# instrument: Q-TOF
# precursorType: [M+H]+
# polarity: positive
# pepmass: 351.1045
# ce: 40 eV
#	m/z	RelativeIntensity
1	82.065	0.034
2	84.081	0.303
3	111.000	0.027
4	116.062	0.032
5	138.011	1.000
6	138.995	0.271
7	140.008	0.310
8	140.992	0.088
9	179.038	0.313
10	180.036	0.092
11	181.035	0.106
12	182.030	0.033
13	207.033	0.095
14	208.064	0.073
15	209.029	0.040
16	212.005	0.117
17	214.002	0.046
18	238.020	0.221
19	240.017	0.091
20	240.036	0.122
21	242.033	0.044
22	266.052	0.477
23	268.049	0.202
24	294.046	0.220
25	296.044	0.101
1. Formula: C16H19ClN4OS
2. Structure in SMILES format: CCn1c(SC(C)C(=O)NC2CC2)nnc1-c1cccc(Cl)c1
